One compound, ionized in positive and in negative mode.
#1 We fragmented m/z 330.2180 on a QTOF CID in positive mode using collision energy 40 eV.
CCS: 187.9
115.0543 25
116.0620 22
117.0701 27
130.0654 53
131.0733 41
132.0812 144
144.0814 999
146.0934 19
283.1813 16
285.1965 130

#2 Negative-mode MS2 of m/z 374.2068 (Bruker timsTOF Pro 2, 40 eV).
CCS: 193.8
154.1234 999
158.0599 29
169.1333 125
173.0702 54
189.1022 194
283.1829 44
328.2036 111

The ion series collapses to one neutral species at 329.2107 from 330.2180 as [M+H]+, 329.2086 from 374.2068 as [M+HCOO]-.
- Molecular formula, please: C19H27N3O2
- Which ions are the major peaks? from the [M+H]+ precursor, 285.1965 C18H25N2O+, 144.0814 C10H10N+, 132.0812 C9H10N+, 131.0733 C9H9N+, 130.0654 C9H8N+
- Can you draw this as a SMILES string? NC(=O)C1Cc2ccccc2CN1CC(=O)NCC1CCCCC1
